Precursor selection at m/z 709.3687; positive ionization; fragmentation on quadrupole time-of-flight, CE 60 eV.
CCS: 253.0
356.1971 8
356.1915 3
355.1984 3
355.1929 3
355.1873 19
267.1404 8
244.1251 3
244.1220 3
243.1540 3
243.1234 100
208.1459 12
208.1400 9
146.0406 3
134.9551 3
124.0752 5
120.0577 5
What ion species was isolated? [2M+H]+. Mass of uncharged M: 354.1804. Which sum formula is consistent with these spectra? C18H22N6O2. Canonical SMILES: CC(C)c1nc(C2CCCCCN2C(=O)c2nccn3ccnc23)no1.
